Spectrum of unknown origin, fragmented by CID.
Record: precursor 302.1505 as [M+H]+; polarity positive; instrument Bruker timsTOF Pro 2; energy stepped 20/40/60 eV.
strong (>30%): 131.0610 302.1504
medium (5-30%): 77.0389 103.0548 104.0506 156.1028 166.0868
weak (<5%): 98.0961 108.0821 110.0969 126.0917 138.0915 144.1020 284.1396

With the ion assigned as [M+H]+, the free molecule has mass 302.1505 - 1.0073 = 301.1432.
30 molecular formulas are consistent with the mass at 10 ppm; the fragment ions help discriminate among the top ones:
C9H19N9OS -0.3 ppm, 100%
C16H19N3O3 +1.9 ppm, 100%
C10H20N7O2P +5.4 ppm, 100%
C14H16FN7 -6.3 ppm, 76%
C9H16FN9O2 +7.1 ppm, 100%
Result: C16H19N3O3 (+1.9 ppm, RDBE 9). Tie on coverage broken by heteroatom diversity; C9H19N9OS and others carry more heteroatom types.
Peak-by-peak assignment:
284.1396 C16H18N3O2+, loss of water (H2O)
166.0868 C9H12NO2+, loss of C7H8N2O
156.1028 C8H14NO2+, loss of C8H6N2O
131.0610 C8H7N2+, loss of C8H13NO3
126.0917 C7H12NO+, loss of C9H8N2O2
104.0506 C7H6N+, loss of C9H14N2O3
77.0389 C6H5+, loss of C10H15N3O3; phenyl
Fragment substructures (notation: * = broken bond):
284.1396 *C(=O)C1CCCN(C(=O)Cn2ncc3ccccc32)C1C
166.0868 *CC(=O)N1CCCC(C(*)=O)C1C
156.1028 *C(=O)C1CCCN(C(*)=O)C1C
131.0610 *Cn1ncc2ccccc21
Conclusion: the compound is c1cccc2cnn(CC(=O)N3CCCC(C(=O)O)C3C)c12, formula C16H19N3O3.
